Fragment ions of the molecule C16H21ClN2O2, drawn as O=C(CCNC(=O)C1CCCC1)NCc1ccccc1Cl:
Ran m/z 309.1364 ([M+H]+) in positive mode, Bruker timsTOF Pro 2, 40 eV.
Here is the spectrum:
strong (>30%): 69.070 [C5H9+] 97.065 [C6H9O+] 125.016 [C7H6Cl+]
medium (5-30%): 98.097 [C6H12N+] 114.092 [C6H12NO+] 126.092 [C7H12NO+] 142.042 [C7H9ClN+] 168.102 [C9H14NO2+] 196.053 [C10H11ClNO+]
weak (<5%): 72.045 [C3H6NO+] 81.070 [C6H9+] 213.080 [C10H14ClN2O+]
